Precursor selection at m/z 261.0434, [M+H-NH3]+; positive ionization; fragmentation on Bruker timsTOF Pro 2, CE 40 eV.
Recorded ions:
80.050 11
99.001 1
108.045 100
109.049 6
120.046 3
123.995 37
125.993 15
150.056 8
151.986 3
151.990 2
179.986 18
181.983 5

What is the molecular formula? C13H12ClN3O2
Best-matching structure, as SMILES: Cn1cccc1C(=O)Nc1ccc(Cl)c(C(N)=O)c1
